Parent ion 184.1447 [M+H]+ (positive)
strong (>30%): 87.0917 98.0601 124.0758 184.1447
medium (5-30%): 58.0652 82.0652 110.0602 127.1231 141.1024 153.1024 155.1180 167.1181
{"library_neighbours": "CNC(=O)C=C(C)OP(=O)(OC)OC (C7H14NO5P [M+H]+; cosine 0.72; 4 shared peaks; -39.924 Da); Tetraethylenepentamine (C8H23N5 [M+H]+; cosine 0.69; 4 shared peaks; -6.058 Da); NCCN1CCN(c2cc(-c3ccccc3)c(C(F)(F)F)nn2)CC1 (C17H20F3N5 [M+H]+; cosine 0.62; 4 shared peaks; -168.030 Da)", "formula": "C9H17N3O", "smiles": "CN1CCNC(=O)C12CCNCC2", "instrument": "Orbitrap ID-X", "collision_energy": "30% (normalized)"}
